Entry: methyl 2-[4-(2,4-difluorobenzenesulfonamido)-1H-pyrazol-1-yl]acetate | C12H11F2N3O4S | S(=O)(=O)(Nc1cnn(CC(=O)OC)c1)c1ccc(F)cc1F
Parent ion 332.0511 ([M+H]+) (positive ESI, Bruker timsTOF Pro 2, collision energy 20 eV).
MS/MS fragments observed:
```
332.0514 <100>;
272.0305 <51>;
154.0619 <68>;
126.0666 <26>;
96.0554 <4>
```
